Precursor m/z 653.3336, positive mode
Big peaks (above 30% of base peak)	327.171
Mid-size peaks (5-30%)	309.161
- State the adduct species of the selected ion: [2M+H]+
- Formula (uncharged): C19H22N2O3
- Which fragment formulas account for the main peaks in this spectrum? 327.171 C19H23N2O3+, 309.161 C19H21N2O2+
- Structure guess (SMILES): Cc1cccc(CC2(O)CCN(C(=O)c3cc[nH]c(=O)c3)CC2)c1
- Instrument: Bruker timsTOF Pro 2
- Energy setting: 20 eV
- Collision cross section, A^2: 263.9
